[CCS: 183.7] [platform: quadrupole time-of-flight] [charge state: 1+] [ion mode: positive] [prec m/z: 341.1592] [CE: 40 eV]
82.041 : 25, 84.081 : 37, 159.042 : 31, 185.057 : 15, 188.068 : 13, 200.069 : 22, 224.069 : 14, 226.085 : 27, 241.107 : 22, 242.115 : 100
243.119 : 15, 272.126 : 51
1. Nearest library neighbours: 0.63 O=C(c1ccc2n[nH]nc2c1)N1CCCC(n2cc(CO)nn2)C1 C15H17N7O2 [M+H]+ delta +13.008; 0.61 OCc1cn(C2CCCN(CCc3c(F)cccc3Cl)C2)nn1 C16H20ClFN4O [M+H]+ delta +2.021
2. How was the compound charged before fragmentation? [M+H]+
3. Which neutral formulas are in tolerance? C13H21ClN8O (-2.2 ppm), C16H19F3N4O (+2.4 ppm), C18H25FO3S (+3.2 ppm), C18H20N4O3 (-4.8 ppm), C10H22ClFN8O2 (-5.6 ppm); 49 CHNOPSFCl formulas within 10 ppm
4. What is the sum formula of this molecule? C16H19F3N4O
5. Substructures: tertiary amine; benzene ring; morpholine; trifluoromethyl
6. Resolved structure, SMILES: CC1(C)CN(Cc2c[nH]nn2)CC(c2cccc(C(F)(F)F)c2)O1
